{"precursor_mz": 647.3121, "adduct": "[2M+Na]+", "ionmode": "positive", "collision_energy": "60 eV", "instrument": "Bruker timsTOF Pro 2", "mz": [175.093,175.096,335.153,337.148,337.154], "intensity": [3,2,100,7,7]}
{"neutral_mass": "312.1620", "formula": "C14H24N4O2S", "rdbe": "5"}
